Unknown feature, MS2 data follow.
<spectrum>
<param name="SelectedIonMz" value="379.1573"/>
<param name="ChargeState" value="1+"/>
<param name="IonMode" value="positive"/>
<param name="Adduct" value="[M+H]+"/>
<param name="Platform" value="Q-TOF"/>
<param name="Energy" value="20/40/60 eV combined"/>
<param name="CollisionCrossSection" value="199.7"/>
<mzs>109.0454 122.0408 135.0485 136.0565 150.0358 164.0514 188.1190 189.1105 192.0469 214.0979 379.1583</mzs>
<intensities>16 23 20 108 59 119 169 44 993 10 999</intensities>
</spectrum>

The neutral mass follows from [M+H]+ as 379.1573 - 1.0073 = 378.1500 Da.
Mass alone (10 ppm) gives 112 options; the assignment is C21H19FN4O2, error +2.2 ppm, RDBE 14.
Key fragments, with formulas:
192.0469 C10H7FNO2+, loss of C11H13N3
164.0514 C9H7FNO+, loss of C12H13N3O
150.0358 C8H5FNO+, loss of C13H15N3O
136.0565 C8H7FN+, loss of C13H13N3O2
Portions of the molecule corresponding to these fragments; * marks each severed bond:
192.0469 *C(=O)c1cc2c(cc1F)NC(=O)CC2
164.0514 *c1cc2c(cc1F)NC(=O)CC2
Identified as Cc1ccccc1-c1cc(NC(=O)c2cc3c(cc2F)NC(=O)CC3)n(C)n1 (molecular formula C21H19FN4O2).
